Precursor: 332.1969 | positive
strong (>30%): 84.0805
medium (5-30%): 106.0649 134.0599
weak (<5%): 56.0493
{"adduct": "[M+H]+", "formula": "C18H25N3O3", "smiles": "CC(C(=O)N1CCCCC1C(=O)N1CCOCC1)c1cccnc1", "instrument": "Orbitrap ID-X", "collision_energy": "NCE 60"}
